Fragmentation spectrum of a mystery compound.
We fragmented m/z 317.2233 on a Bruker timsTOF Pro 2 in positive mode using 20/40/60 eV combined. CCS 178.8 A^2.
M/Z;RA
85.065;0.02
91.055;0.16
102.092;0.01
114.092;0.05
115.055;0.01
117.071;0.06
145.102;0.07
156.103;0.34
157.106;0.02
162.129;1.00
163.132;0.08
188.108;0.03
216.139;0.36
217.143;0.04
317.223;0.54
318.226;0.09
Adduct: [M+H]+
Neutral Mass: 316.2151
Precursor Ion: C19H29N2O2+
Diagnostic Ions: 91.055 = benzyl/tropylium
Formula: C19H28N2O2
Smiles: CC(C)(C)C(=O)NCCC(=O)N1CCCC1Cc1ccccc1
